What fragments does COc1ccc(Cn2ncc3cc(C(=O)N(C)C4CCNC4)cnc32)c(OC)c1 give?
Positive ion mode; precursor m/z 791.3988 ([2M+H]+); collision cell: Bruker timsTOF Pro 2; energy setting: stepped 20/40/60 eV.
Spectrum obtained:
mass	INTENSITY
296.1022	79
396.2036	999
Ion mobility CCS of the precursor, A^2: 284.4
